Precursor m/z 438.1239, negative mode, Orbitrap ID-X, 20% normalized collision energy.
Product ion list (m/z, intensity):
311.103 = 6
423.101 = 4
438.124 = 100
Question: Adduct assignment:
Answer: [M-H]-
Question: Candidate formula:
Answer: C21H21N5O4S
Question: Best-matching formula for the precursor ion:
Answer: C21H20N5O4S-
Question: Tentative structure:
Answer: CCc1nnc2sc(-c3ccc(NC(=O)c4cc(OC)c(OC)c(OC)c4)cc3)nn12
